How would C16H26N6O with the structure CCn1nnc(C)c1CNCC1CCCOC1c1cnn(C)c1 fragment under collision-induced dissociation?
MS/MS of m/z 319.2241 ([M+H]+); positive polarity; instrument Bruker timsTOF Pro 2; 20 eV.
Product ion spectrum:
[112.088,28], [124.087,92], [153.114,999], [167.118,177], [319.225,126]
CCS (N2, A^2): 174.0
